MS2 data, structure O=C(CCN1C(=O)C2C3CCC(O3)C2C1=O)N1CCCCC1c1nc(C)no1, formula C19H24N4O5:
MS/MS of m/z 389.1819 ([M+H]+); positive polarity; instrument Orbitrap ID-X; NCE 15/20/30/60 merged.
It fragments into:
strong (>30%): 222.076 [C11H12NO4+] 55.018 [C3H3O+]
medium (5-30%): 389.182 [C19H25N4O5+] 198.076 194.081 [C10H12NO3+] 180.066 [C9H10NO3+] 168.113 [C8H14N3O+] 123.044 [C7H7O2+] 95.049 [C6H7O+] 84.081 [C5H10N+] 79.054 [C6H7+]
weak (<5%): 305.150 [C16H21N2O4+] 168.066 [C8H10NO3+] 166.086 [C9H12NO2+] 152.071 [C8H10NO2+] 150.055 [C8H8NO2+]
